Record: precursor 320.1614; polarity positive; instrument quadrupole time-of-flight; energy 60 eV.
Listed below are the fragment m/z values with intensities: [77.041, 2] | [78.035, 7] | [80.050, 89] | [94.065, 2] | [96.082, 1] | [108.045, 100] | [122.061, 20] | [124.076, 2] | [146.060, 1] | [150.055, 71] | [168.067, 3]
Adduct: [M+H]+
Formula: C16H21N3O4
Smiles: Cc1oc(C2CC2)nc1C(=O)N1CC2COCCC2(C(N)=O)C1
Name: (3aR,7aR)-2-(2-cyclopropyl-5-methyl-1,3-oxazole-4-carbonyl)-octahydropyrano[3,4-c]pyrrole-7a-carboxamide
